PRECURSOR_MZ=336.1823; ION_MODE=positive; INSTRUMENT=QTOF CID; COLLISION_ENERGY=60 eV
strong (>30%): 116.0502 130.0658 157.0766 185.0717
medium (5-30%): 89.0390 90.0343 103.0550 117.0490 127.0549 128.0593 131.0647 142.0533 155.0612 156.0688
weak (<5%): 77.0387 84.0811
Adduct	[M+H]+
Neutral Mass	335.1746
Precursor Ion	C19H22N5O+
Fragments	185.0717 C11H9N2O+; 157.0766 C10H9N2+; 156.0688 C10H8N2+; 155.0612 C10H7N2+; 142.0533 C9H6N2+; 130.0658 C9H8N+; 116.0502 C8H6N+; 89.0390 C7H5+
Diagnostic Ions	84.0811 = tetrahydropyridinium (piperidine type); 77.0387 = phenyl
Formula	C19H21N5O
Rdbe	12
Groups	amide, benzene ring, piperidine, imidazole, pyrazole
Smiles	c1(-n2nccc2C)ccc(C(=O)N2CCCCC2c2ncc[nH]2)cc1
Name	2-(1H-imidazol-2-yl)-1-[4-(5-methyl-1H-pyrazol-1-yl)benzoyl]piperidine
